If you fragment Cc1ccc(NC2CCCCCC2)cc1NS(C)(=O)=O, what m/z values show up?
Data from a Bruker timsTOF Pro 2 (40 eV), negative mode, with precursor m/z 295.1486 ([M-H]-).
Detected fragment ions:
mz,intensity,formula
63.9637,10,O2S-
76.9694,13,CHO2S-
78.9861,100,CH3O2S-
119.0610,5,C7H7N2-
119.0633,2,
198.0464,21,C8H10N2O2S-
217.1702,25,C14H21N2-
295.1494,49,C15H23N2O2S-
CCS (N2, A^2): 178.3
